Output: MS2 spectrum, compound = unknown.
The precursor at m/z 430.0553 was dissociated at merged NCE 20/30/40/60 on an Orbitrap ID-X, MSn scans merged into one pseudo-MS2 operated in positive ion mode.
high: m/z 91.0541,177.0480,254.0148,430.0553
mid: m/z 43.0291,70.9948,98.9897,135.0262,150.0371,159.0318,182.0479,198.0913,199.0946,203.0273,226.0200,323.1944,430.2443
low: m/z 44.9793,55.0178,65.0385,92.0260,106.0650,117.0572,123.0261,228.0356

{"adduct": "[M+H]+", "precursor_ion": "C19H17ClN5OS2+", "fragments": "254.0148 C10H9ClN3OS+, 226.0200 C9H9ClN3S+, 177.0480 C9H9N2S+", "formula": "C19H16ClN5OS2", "groups": "amide; benzene ring; pyrazole; thiazole; aryl chloride", "smiles": "Cc1nn(-c2nc(CC(=O)Nc3nc(-c4ccccc4)cs3)cs2)c(C)c1Cl"}
